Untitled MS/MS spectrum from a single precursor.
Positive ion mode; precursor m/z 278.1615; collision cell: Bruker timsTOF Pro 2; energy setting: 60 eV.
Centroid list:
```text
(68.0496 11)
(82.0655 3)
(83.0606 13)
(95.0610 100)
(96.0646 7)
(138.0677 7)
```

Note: [M+H]+ assumed; M = 278.1615 - 1.0073 = 277.1542 Da.
Elemental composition C13H19N5O2 (+1.3 ppm, RDBE 7), picked from 8 formulas within 10 ppm.
Breaking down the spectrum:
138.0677 C6H8N3O+, loss of C7H12N2O
95.0610 C5H7N2+, loss of C8H13N3O2
83.0606 C4H7N2+, loss of C9H13N3O2
68.0496 C4H6N+, loss of C9H14N4O2
The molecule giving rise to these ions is Cc1noc(C)c1CN(C)C(=O)NCc1cnn(C)c1 (C13H19N5O2).
